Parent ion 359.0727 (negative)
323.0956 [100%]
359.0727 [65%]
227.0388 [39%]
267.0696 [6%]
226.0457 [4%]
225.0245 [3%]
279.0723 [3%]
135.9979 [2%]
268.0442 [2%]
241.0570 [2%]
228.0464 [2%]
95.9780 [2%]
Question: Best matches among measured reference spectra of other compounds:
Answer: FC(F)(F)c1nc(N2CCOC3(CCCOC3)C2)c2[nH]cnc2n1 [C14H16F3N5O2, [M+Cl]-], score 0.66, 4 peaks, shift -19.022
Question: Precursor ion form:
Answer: [M+Cl]-
Question: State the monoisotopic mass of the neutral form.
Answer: 324.1045
Question: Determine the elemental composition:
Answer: C17H16N4OS
Question: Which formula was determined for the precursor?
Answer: C17H16ClN4OS-
Question: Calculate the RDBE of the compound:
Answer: 12
Question: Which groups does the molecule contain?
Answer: benzene ring, pyrimidine
Question: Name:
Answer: rac-N-[(1R,2R,4S)-7-oxabicyclo[2.2.1]heptan-2-yl]-3-phenyl-[1,2]thiazolo[4,5-d]pyrimidin-7-amine
Question: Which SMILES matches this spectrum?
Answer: c1ccc(-c2nsc3c(NC4CC5CCC4O5)ncnc23)cc1
Question: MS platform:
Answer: Bruker timsTOF Pro 2
Question: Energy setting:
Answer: 20/40/60 eV combined
Question: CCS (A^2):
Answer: 201.9
